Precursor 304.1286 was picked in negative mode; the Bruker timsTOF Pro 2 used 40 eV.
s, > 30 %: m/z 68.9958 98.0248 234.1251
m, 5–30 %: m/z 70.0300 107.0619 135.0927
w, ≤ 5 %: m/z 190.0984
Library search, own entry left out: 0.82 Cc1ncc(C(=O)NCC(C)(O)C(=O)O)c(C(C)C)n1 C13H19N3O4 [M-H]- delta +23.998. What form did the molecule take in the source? [M-H]-. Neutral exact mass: 305.1351. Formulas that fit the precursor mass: C13H18F3N3O2 (+2.5 ppm), C11H23N5OS2 (+4.8 ppm), C15H19N3O4 (-5.5 ppm), C8H16F5N7 (-9.4 ppm); 26 CHNOPSFCl formulas within 10 ppm. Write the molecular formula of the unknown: C13H18F3N3O2. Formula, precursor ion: C13H17F3N3O2-. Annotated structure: Cc1ncc(C(=O)NCC(C)(O)C(F)(F)F)c(C(C)C)n1.
